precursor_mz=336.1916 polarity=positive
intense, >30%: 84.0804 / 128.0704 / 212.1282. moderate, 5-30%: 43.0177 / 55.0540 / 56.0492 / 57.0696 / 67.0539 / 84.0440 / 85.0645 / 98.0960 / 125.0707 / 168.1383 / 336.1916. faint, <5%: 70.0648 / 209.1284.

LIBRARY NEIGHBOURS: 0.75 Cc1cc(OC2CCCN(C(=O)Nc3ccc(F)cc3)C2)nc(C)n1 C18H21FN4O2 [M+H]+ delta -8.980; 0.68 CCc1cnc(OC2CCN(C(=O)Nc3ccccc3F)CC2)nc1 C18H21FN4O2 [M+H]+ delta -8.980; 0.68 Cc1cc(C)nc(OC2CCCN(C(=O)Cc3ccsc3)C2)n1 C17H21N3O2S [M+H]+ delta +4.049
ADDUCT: [M+H]+
FORMULA: C17H25N3O4
FRAGMENTS: 212.1282 C11H18NO3+, 168.1383 C10H18NO+, 128.0704 C6H10NO2+, 125.0707 C6H9N2O+, 98.0960 C6H12N+, 84.0804 C5H10N+, 67.0539 C5H7+, 57.0696 C4H9+
DIAGNOSTIC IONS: 84.0804 = tetrahydropyridinium (piperidine type); 57.0696 = butyl cation
SMILES: C1CC(Oc2cc(C)nc(C)n2)CN(C(=O)OC2CCOCC2)C1
INSTRUMENT: Orbitrap ID-X
COLLISION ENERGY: merged NCE 15/20/60
